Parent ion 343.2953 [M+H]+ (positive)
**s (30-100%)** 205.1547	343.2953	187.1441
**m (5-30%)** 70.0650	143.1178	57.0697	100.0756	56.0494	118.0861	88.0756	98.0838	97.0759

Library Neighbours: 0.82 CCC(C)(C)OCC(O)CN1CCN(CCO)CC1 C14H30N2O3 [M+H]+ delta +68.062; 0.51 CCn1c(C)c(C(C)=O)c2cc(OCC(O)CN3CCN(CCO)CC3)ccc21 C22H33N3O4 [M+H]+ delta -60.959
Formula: C19H38N2O3
Fragments: 205.1547 C9H21N2O3+; 187.1441 C9H19N2O2+; 143.1178 C7H15N2O+; 118.0861 C5H12NO2+; 100.0756 C5H10NO+; 70.0650 C4H8N+; 57.0697 C4H9+; 56.0494 C3H6N+
Smiles: C1CC(OCC(O)CN2CCN(CCO)CC2)CCC1C(C)(C)C
Instrument: Orbitrap ID-X, MSn scans merged into one pseudo-MS2
Collision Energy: stepped or merged NCE 20/40/45/60
